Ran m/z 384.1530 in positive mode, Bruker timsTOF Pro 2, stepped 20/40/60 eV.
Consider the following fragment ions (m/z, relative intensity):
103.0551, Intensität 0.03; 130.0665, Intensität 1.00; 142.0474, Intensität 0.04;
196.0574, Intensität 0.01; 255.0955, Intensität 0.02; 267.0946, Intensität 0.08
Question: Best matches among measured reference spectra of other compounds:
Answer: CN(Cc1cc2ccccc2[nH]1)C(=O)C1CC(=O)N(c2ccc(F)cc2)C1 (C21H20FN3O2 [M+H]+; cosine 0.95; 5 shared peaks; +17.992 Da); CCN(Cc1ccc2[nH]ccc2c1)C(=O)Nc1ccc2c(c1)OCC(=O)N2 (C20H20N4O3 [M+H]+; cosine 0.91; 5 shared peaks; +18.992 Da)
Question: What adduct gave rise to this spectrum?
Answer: [M+H]+
Question: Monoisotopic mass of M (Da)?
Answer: 383.1445
Question: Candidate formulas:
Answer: C19H24F2NO3P (-1.2 ppm), C21H19F2N3O2 (+3.1 ppm), C23H26ClNS (-4.5 ppm), C9H24ClF2N7O5 (-10.0 ppm); 99 CHNOPSFCl formulas within 10 ppm
Question: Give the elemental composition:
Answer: C21H19F2N3O2
Question: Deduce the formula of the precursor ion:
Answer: C21H20F2N3O2+
Question: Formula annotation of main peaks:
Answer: 267.0946 C13H13F2N2O2+, 142.0474 C7H6F2N+
Question: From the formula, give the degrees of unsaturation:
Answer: 13
Question: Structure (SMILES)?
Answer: CN(Cc1cc2ccccc2[nH]1)C(=O)C1CC(=O)N(c2c(F)cccc2F)C1
